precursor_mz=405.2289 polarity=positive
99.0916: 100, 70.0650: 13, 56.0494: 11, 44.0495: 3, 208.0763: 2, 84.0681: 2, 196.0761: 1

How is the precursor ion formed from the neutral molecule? [M+H]+. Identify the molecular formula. C24H28N4O2. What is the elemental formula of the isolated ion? C24H29N4O2+. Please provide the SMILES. C1CCCC1NC(=O)N1CCN(Cc2nc3cc(-c4ccccc4)ccc3o2)CC1. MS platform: Orbitrap ID-X. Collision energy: NCE 60.
